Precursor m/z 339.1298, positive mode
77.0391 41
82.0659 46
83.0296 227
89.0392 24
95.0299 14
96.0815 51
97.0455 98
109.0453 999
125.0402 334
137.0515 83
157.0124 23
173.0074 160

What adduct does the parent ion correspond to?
[M+H]+
Candidate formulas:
C15H16F6N2 (+2.2 ppm), C15H19FN4O2S (+3.7 ppm), C13H19N6O3P (-9.2 ppm); 69 CHNOPSFCl formulas within 10 ppm
Composition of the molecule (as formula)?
C15H19FN4O2S
For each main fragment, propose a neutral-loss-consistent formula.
173.0074 C7H6FO2S+, 109.0453 C7H6F+, 97.0455 C6H6F+
Output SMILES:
Cc1ccc(S(=O)(=O)N2CCCC(Cn3cncn3)C2)c(F)c1
Name:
1-(2-fluoro-4-methylbenzenesulfonyl)-3-[(1H-1,2,4-triazol-1-yl)methyl]piperidine
Instrument:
Bruker timsTOF Pro 2
CE:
60 eV
CCS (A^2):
174.0
